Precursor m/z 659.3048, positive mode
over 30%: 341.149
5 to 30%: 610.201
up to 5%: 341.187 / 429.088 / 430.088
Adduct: [2M+Na]+
Neutral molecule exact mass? 318.1580
Formula: C17H22N2O4
Instrument: Bruker timsTOF Pro 2
Collision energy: stepped 20/40/60 eV
Collision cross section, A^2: 228.9
